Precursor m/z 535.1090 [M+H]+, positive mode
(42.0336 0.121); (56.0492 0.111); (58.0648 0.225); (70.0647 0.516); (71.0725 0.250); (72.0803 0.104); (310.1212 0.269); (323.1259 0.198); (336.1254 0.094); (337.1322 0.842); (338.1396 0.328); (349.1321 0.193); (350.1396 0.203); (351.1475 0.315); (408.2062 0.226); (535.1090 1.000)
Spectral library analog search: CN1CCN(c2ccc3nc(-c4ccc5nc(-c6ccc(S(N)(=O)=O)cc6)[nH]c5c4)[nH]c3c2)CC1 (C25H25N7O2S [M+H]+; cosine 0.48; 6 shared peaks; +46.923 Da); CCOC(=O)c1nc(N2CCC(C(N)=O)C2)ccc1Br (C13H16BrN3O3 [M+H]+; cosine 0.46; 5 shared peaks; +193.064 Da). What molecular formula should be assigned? C25H23IN6. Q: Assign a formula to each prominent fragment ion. 408.2062 C25H24N6+, 351.1475 C22H17N5+, 338.1396 C21H16N5+, 337.1322 C21H15N5+, 310.1212 C20H14N4+, 71.0725 C4H9N+, 70.0647 C4H8N+, 58.0648 C3H8N+. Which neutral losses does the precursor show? I (an iodine radical) to 408.2062. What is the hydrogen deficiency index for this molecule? 17. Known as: ortho-iodoHoechst 33258. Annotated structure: CN1CCN(c2ccc3nc(-c4ccc5nc(-c6ccccc6I)[nH]c5c4)[nH]c3c2)CC1. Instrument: Orbitrap ID-X. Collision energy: stepped or merged NCE 20/60.
